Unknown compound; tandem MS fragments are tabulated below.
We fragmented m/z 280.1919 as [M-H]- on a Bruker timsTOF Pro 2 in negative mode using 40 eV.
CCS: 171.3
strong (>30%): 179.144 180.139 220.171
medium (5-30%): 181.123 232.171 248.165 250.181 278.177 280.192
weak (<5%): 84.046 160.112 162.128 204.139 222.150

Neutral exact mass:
281.1991
Which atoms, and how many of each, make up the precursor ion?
C16H26NO3-
m/z 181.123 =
C11H17O2-
NEUTRAL_LOSSES:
CH2O (formaldehyde) to 250.181
From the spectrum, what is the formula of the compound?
C16H27NO3
What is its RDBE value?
4
Does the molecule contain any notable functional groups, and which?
amide; alcohol
In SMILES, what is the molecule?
O=C(NC1(CO)CCOC1)C1CCCC2CCCCC21
